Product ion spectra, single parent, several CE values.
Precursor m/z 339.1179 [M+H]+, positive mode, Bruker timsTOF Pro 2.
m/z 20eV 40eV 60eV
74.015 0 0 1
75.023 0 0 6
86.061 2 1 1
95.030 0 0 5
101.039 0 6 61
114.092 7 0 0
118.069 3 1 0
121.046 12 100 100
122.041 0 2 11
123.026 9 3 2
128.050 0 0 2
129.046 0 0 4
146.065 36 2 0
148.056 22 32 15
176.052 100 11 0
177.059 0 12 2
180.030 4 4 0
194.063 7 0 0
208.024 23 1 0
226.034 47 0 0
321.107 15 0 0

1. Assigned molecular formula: C16H19FN2O3S
2. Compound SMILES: CCCNC(=O)C(C)S(=O)Cc1coc(-c2cccc(F)c2)n1
3. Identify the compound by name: 2-{[2-(3-fluorophenyl)-1,3-oxazol-4-yl]methanesulfinyl}-N-propylpropanamide
